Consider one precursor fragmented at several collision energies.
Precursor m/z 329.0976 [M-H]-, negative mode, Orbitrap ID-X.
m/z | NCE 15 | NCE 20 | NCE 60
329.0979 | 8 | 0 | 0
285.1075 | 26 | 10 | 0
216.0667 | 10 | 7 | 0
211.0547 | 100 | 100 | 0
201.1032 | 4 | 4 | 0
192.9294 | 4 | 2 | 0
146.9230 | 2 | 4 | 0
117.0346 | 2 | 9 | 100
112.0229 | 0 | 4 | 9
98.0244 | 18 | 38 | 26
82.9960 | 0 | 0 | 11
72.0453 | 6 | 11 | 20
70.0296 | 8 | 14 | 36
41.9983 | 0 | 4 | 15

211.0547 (C9H11N2O2S-) dominates at low energy and 117.0346 (C8H5O-) at high energy.
Fragment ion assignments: 285.1075 C16H17N2OS-, 216.0667 C12H10NO3-, 211.0547 C9H11N2O2S-, 117.0346 C8H5O-, 98.0244 C4H4NO2-, 82.9960 C4H3S-, 72.0453 C3H6NO-, 70.0296 C3H4NO-. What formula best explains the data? C17H18N2O3S. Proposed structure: CC(O)(CNC(=O)NCc1cccs1)c1cc2ccccc2o1.
